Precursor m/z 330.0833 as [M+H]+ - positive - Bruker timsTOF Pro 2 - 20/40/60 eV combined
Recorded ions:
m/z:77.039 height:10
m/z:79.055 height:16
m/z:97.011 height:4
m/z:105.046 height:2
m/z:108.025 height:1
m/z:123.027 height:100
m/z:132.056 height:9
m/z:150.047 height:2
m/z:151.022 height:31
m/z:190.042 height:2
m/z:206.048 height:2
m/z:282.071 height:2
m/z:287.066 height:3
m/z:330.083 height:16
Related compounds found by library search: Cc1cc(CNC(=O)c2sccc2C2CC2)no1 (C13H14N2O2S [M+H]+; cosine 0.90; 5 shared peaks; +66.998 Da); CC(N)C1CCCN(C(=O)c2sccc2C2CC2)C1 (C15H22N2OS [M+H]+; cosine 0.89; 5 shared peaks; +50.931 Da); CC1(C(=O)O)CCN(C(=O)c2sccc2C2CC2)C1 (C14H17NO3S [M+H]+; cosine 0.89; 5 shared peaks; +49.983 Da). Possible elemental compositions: C15H12FN5OS (+4.1 ppm), C13H16ClN3O5 (-5.5 ppm), C13H14F2N3O3P (+5.9 ppm); 71 CHNOPSFCl formulas within 10 ppm. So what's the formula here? C15H12FN5OS. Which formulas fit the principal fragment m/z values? 151.022 C8H7OS+. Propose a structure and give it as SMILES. O=C(Nc1cc(-n2cnnn2)ccc1F)c1sccc1C1CC1.
